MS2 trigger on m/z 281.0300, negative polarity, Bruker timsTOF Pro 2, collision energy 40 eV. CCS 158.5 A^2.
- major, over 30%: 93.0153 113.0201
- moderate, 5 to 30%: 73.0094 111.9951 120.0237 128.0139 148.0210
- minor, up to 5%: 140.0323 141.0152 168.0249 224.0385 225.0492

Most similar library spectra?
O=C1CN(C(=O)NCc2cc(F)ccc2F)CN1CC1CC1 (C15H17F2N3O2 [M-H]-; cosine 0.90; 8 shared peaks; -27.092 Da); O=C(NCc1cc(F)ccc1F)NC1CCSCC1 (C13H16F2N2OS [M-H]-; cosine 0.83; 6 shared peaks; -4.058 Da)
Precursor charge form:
[M-H]-
Possible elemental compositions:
C13H9ClF2N2O (+0.5 ppm), C16H10O3S (+7.8 ppm), C7H14Cl2F2N2O3 (+8.2 ppm), C8H9F3N4O2S (-9.1 ppm); 48 CHNOPSFCl formulas within 10 ppm
Formula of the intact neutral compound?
C13H9ClF2N2O
Which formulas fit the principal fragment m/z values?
148.0210 C8H3FNO-, 128.0139 C8H2NO-, 113.0201 C6H3F2-, 111.9951 C5H3ClN-
Canonical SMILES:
O=C(NCc1ccc(F)cc1F)c1ccncc1Cl
